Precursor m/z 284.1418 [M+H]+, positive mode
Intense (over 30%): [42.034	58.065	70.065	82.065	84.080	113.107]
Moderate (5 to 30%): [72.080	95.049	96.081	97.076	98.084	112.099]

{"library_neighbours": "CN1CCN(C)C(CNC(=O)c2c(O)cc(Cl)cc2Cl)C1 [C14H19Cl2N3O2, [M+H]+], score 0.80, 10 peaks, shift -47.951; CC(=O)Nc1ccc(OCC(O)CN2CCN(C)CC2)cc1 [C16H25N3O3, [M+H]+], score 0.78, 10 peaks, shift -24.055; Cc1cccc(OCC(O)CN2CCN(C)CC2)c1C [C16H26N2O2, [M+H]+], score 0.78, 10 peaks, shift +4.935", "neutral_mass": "283.1354", "formula": "C13H21N3O2S", "name": "N-[(1,4-dimethylpiperazin-2-yl)methyl]benzenesulfonamide", "smiles": "CN1CCN(C)C(CNS(=O)(=O)c2ccccc2)C1", "instrument": "Orbitrap ID-X", "collision_energy": "NCE 60%"}
